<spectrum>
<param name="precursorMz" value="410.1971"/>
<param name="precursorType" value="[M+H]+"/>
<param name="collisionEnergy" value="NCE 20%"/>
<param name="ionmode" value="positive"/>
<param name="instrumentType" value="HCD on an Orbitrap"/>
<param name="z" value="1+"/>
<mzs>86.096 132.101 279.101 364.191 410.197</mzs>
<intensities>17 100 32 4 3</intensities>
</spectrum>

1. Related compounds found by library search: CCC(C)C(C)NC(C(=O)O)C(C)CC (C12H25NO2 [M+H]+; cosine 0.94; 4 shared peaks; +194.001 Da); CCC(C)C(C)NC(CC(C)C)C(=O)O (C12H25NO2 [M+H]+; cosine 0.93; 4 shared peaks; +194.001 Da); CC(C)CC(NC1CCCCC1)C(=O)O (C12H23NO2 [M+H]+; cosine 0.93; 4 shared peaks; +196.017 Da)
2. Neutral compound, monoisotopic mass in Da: 409.1889
3. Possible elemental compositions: C25H31NS2 (+0.1 ppm), C17H33ClN3O4P (+0.3 ppm), C21H28FNO6 (-0.6 ppm), C24H27NO5 (+2.2 ppm), C22H29F2NO2S (+2.7 ppm); 43 CHNOPSFCl formulas within 5 ppm
4. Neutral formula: C24H27NO5
5. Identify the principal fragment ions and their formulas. 279.101 C18H15O3+, 132.101 C6H14NO2+, 86.096 C5H12N+
6. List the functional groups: carboxylic acid; phenol; secondary amine; benzene ring
7. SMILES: Cc1c(Cc2ccccc2)c(=O)oc2c(CNC(CC(C)C)C(=O)O)c(O)ccc12
8. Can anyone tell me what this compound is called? EiM07-17296
